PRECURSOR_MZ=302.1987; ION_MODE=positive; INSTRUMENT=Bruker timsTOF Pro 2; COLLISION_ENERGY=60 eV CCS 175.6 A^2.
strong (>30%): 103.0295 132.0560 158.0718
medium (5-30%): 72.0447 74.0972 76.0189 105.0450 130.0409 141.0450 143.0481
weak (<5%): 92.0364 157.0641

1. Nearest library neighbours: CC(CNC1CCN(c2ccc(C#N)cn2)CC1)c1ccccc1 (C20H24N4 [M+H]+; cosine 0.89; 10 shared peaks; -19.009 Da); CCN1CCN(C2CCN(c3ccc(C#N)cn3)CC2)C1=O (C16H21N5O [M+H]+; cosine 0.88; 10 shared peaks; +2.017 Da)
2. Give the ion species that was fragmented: [M+H]+
3. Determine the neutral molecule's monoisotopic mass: 301.1903
4. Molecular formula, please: C16H23N5O
5. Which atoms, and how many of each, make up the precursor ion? C16H24N5O+
6. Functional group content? nitrile, urea, pyridine, piperidine
7. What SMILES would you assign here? CCN(CC)C(=O)NC1CCN(c2ccc(C#N)cn2)CC1
8. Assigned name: 1-[1-(5-cyanopyridin-2-yl)piperidin-4-yl]-3,3-diethylurea
